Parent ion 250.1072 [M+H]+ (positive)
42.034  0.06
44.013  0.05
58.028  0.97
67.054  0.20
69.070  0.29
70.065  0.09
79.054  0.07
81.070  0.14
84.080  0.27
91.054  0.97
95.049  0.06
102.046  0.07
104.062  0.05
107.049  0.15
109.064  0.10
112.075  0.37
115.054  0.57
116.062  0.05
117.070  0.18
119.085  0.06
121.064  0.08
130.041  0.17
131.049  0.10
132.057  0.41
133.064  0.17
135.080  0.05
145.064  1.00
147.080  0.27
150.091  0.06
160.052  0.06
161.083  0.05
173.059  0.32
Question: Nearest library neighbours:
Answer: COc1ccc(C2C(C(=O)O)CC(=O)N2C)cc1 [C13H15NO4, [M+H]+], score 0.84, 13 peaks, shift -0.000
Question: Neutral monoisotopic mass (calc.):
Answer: 249.1001
Question: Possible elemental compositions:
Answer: C11H17F2NOS (+0.1 ppm), C13H15NO4 (-0.7 ppm), C8H16ClN5O2 (+2.7 ppm), C14H16FNS (+4.7 ppm); 6 CHNOPSFCl formulas within 5 ppm
Question: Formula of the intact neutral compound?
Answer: C13H15NO4
Question: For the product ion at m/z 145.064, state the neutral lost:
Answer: C3H7NO3
Question: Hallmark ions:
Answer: 91.054 = benzyl/tropylium
Question: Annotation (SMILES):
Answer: COc1cccc(C2C(C(=O)O)CC(=O)N2C)c1
Question: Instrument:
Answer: Orbitrap ID-X
Question: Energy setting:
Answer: NCE 60%
